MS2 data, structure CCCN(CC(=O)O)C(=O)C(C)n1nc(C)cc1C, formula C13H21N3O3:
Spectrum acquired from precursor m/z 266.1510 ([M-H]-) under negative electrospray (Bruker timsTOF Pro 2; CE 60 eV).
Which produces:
mz,intensity,formula
90.0374,9,
95.0613,100,C5H7N2-
106.0409,9,
108.0458,22,C6H6NO-
121.0771,38,C7H9N2-
133.0393,12,C7H5N2O-
149.0726,26,C8H9N2O-
CCS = 166.7
